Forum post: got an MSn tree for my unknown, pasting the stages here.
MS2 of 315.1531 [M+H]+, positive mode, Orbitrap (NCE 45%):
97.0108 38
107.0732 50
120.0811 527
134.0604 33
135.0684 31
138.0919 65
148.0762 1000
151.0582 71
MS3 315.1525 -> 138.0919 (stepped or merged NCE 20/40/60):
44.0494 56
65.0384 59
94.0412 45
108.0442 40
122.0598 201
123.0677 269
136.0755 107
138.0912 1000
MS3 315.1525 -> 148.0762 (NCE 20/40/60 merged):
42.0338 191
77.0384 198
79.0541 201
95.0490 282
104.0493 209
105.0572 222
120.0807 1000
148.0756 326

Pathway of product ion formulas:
C18H23N2OS+ -(C9H13NS)-> C9H10NO+
1. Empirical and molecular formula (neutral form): C18H22N2OS
2. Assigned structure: c1cc(C2CCN(C(=O)c3cccc(N(C)C)c3)CC2)cs1
